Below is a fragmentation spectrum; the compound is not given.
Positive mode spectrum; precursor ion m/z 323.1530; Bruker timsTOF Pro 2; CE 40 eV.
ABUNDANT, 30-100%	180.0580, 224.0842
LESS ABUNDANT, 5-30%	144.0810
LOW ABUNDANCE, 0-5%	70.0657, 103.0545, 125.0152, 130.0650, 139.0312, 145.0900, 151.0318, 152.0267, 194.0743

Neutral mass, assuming [M+H]+: 323.1530 - 1.0073 = 322.1457 Da.
Formula: C17H23ClN2O2, +2.8 ppm, RDBE 7 (one of 40 candidates at 10 ppm).
So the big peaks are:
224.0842 C12H15ClNO+, loss of C5H9NO
180.0580 C10H11ClN+, loss of C7H13NO2
151.0318 C9H8Cl+, loss of C8H16N2O2
144.0810 C10H10N+, loss of C7H14ClNO2
139.0312 C8H8Cl+, loss of C9H16N2O2
Substructure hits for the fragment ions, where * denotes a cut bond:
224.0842 *C(C)N1CCOC(c2ccccc2Cl)C1
139.0312 *CC(*)c1ccccc1Cl
Candidate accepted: CC(C(=O)N1CCCC1)N1CCOC(c2ccccc2Cl)C1, C17H23ClN2O2.
